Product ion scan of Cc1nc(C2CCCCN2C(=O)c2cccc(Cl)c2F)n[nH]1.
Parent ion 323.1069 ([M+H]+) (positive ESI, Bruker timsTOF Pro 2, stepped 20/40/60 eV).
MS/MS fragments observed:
M/Z, norm. int. (%), label
108.985, 6, 
122.072, 3, 
128.991, 30, C6H3ClF+
138.104, 3, 
150.104, 23, 
156.987, 100, C7H3ClFO+
240.060, 2, C12H12ClFNO+
254.050, 4, 
323.107, 98, C15H17ClFN4O+
Ion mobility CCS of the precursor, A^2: 173.9
